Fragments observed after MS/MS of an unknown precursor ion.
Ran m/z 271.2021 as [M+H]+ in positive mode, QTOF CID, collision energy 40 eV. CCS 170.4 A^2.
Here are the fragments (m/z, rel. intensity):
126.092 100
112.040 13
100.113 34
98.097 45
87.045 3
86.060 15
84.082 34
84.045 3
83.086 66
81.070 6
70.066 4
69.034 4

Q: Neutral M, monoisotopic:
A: 270.1943
Q: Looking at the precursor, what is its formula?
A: C14H27N2O3+
Q: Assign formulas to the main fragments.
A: 126.092 C7H12NO+; 112.040 C5H6NO2+; 100.113 C6H14N+; 98.097 C6H12N+; 86.060 C4H8NO+; 84.082 C5H10N+; 83.086 C6H11+; 81.070 C6H9+
Q: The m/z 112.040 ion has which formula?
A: C5H6NO2+
Q: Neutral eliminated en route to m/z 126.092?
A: C7H15NO2
Q: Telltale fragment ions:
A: 84.082 = tetrahydropyridinium (piperidine type)
Q: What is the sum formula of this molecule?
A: C14H26N2O3
Q: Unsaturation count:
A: 3
Q: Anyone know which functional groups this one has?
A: ester; urea; piperidine
Q: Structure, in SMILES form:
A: CC1CCCN(C(=O)NCCCC(=O)OC(C)C)C1
